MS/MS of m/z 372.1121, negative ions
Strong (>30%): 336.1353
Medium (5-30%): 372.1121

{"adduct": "[M+Cl]-", "formula": "C19H19N3O3", "precursor_ion": "C19H19ClN3O3-", "fragments": "336.1353 C19H18N3O3-", "smiles": "Cc1ccc(C(=O)NCCCNc2cc(=O)oc3ccccc23)cn1", "name": "6-methyl-N-{3-[(2-oxo-2H-chromen-4-yl)amino]propyl}nicotinamide", "instrument": "Orbitrap ID-X", "collision_energy": "NCE 20"}
